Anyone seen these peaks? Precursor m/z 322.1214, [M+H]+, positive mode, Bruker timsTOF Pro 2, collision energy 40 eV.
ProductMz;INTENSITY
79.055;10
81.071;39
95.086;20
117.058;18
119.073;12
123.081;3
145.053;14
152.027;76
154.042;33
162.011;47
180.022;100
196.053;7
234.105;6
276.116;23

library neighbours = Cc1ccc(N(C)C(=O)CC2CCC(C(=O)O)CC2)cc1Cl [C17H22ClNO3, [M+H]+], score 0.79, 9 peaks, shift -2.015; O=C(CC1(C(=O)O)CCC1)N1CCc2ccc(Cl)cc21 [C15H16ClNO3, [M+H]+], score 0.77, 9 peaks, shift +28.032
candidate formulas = C11H23F3NO2PS (+0.6 ppm), C13H21F2N3S2 (-1.2 ppm), C17H20ClNO3 (+3.0 ppm), C15H22ClF2NS (+3.6 ppm); 51 CHNOPSFCl formulas within 10 ppm
formula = C17H20ClNO3
fragments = 180.022 C9H7ClNO+, 162.011 C9H5ClN+, 154.042 C8H9ClN+, 152.027 C8H7ClN+, 81.071 C6H9+
smiles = O=C(O)C1CCC(CC(=O)N2CCc3cc(Cl)ccc32)CC1
